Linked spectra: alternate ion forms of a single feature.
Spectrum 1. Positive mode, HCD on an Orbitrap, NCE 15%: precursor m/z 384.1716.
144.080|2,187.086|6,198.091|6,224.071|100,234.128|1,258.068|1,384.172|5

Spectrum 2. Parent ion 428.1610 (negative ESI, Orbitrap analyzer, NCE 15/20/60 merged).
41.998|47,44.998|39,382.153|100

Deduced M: 383.1643 from 384.1716 as [M+H]+, 383.1628 from 428.1610 as [M+HCOO]-.
{"formula": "C24H21N3O2", "fragments": "from the [M+HCOO]- precursor, 41.998 CNO-", "smiles": "O=C(NCCc1c[nH]c2ccccc12)c1cc2occc2n1Cc1ccccc1"}
